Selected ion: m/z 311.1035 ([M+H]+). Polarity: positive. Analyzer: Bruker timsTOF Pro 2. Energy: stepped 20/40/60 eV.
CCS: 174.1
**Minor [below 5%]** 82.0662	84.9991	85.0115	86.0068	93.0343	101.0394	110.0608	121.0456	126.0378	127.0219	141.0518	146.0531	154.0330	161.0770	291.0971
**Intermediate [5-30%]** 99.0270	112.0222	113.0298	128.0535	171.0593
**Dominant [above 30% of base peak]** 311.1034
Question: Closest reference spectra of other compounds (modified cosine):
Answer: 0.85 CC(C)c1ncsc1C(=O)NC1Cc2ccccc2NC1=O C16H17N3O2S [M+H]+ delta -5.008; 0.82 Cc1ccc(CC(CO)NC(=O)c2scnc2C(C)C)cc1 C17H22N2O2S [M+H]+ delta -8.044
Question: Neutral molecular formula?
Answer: C15H16F2N2OS
Question: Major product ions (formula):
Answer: 291.0971 C15H16FN2OS+, 171.0593 C7H11N2OS+, 154.0330 C7H8NOS+, 141.0518 C8H7F2+, 113.0298 C5H7NS+
Question: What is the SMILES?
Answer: CC(C)c1ncsc1C(=O)NC(CF)c1ccc(F)cc1
